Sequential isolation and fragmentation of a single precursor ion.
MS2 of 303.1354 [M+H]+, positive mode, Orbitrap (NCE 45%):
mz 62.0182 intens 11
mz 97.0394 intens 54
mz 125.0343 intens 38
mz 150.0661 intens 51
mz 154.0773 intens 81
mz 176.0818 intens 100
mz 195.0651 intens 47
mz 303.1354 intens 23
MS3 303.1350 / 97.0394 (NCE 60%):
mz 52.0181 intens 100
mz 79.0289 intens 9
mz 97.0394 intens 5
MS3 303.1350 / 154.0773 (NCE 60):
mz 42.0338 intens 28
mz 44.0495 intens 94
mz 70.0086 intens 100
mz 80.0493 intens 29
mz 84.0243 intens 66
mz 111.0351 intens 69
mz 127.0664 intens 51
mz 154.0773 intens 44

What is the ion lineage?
C14H16FN6O+, minus C7H7N3O gives C7H9FN3+
Neutral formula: C14H15FN6O
Compound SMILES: Cc1ncnc(N2CCN(C(=O)c3cnccn3)CC2)c1F
